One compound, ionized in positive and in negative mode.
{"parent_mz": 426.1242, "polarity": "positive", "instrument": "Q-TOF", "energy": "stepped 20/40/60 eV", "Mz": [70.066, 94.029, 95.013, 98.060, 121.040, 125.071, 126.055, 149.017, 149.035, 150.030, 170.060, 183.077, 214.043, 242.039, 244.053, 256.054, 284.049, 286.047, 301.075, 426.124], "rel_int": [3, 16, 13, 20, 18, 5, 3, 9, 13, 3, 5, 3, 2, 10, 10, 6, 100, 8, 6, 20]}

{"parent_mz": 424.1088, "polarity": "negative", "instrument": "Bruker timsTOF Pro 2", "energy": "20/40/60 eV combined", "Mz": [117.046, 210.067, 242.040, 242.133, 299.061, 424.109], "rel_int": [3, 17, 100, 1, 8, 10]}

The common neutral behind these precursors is 425.1169 from 426.1242 as [M+H]+, 425.1161 from 424.1088 as [M-H]-.
Candidate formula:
C20H19N5O4S
Annotated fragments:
from the [M-H]- precursor, 299.061 C14H11N4O2S-; 242.040 C12H8N3OS-; 210.067 C12H8N3O-
Compound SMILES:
n1nc(-c2ccco2)n(-c2ccccc2)c1SCC(=O)NC(=O)CN1CCCC1=O
What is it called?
N-(2-{[5-(furan-2-yl)-4-phenyl-4H-1,2,4-triazol-3-yl]sulfanyl}acetyl)-2-(2-oxopyrrolidin-1-yl)acetamide
